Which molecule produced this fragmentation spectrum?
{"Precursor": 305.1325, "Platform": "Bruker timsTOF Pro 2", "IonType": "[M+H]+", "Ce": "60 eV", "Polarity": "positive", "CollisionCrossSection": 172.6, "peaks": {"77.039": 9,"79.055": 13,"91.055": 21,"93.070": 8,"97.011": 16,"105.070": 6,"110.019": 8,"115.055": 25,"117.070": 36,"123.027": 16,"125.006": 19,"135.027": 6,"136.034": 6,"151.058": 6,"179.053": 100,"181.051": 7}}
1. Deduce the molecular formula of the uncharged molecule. C16H20N2O2S
2. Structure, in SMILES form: Cc1cc(CN(C)C(=O)c2cc3c(s2)CCCCC3)no1
3. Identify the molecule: N-methyl-N-[(5-methyl-1,2-oxazol-3-yl)methyl]-4H,5H,6H,7H,8H-cyclohepta[b]thiophene-2-carboxamide
